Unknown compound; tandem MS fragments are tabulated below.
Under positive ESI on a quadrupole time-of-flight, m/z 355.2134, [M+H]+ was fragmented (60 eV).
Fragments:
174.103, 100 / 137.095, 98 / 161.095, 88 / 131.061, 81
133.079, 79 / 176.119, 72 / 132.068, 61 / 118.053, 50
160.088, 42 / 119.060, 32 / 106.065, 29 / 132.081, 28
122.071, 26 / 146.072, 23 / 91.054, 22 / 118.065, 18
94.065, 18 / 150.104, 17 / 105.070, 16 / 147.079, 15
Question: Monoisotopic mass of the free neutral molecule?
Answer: 354.2056
Question: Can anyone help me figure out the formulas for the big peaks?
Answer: 174.103 C10H12N3+, 137.095 C9H13O+, 131.061 C8H7N2+
Question: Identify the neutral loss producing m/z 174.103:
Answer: C10H15NO2
Question: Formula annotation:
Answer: C20H26N4O2
Question: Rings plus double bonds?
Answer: 10
Question: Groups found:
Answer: amide, benzene ring, pyrrolidine
Question: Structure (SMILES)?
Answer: N(C)(C)c1ccc(C2CCCN2C(=O)COc2c(C)cccc2C)nn1
